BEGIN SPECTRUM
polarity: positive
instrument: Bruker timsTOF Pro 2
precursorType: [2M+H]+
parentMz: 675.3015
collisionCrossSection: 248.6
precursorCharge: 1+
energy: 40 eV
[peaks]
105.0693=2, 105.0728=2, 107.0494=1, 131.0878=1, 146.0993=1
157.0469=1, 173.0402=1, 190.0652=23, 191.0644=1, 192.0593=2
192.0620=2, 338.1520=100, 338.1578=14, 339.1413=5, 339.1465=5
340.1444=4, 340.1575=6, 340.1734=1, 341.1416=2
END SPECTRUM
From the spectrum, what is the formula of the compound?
C16H23N3O3S
Precursor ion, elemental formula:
C32H47N6O6S2+
Note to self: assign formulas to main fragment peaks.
338.1520 C16H24N3O3S+
In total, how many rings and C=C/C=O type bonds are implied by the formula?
7
Deduced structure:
c1nc(S(=O)(=O)NC(CO)C(C)c2ccccc2)cn1C(C)C
Name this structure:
N-(1-hydroxy-3-phenylbutan-2-yl)-1-(propan-2-yl)-1H-imidazole-4-sulfonamide
